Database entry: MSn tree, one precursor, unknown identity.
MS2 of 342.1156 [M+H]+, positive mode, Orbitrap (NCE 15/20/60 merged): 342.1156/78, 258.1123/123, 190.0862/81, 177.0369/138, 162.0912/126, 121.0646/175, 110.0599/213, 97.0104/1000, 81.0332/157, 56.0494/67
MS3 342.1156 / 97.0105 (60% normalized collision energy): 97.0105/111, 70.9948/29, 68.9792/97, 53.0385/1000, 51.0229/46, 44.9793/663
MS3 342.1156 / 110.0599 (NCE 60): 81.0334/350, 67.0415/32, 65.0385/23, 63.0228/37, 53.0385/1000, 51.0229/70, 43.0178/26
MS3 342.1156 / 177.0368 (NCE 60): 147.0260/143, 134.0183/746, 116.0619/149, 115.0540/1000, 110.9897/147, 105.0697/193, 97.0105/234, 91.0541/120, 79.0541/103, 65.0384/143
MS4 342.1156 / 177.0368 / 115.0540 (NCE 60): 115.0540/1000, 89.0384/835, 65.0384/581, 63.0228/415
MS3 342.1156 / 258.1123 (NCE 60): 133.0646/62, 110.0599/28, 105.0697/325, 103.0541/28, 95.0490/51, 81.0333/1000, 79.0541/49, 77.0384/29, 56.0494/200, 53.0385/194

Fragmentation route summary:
C19H20NO3S+, minus C14H15NO3 gives C5H5S+
C19H20NO3S+, minus C13H12O2S gives C6H8NO+
C19H20NO3S+, minus C9H11NO2 gives C10H9OS+, minus CH2OS gives C9H7+
C19H20NO3S+, minus C4H4S gives C15H16NO3+
{"formula": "C19H19NO3S", "smiles": "CC(Oc1ccccc1)C(=O)N(Cc1ccoc1)Cc1cccs1"}
